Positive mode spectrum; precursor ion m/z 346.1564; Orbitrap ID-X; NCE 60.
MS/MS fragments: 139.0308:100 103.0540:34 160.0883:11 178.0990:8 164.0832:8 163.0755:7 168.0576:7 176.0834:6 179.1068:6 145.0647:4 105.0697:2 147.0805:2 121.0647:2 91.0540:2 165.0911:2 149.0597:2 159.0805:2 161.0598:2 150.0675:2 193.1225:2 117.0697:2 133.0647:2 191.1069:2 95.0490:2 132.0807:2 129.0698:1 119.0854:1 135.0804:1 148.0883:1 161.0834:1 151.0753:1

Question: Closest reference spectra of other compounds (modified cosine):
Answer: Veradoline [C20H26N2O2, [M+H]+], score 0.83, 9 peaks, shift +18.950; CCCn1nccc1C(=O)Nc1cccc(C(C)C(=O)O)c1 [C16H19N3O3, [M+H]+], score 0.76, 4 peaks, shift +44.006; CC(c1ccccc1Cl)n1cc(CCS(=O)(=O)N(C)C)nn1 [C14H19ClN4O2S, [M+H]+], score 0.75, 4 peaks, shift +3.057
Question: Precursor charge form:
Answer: [M+H]+
Question: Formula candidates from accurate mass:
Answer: C18H20FN3O3 (+0.7 ppm), C20H24ClNO2 (-1.3 ppm), C12H26Cl2FN5O (-2.1 ppm), C12H21FN7O2P (+3.7 ppm), C10H27N5O4S2 (-3.8 ppm); 28 CHNOPSFCl formulas within 5 ppm
Question: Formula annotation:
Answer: C20H24ClNO2
Question: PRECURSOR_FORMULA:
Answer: C20H25ClNO2+
Question: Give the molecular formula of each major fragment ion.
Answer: 179.1068 C11H15O2+; 168.0576 C9H11ClN+; 163.0755 C10H11O2+; 145.0647 C10H9O+; 139.0308 C8H8Cl+; 103.0540 C8H7+
Question: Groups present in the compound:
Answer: methoxy, tertiary amine, benzene ring, aryl chloride
Question: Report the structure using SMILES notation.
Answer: COc1cc2c(cc1OC)C(C)N(CCc1ccc(Cl)cc1)CC2
